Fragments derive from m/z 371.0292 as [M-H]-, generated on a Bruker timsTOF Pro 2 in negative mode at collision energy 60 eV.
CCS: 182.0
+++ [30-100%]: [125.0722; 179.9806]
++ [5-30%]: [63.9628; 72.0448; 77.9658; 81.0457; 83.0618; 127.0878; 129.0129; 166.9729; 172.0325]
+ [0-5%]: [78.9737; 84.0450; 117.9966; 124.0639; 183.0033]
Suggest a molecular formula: C15H17ClN2O3S2. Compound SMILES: CC(=O)N1CCC(NS(=O)(=O)c2c(C)sc3ccc(Cl)cc23)C1.
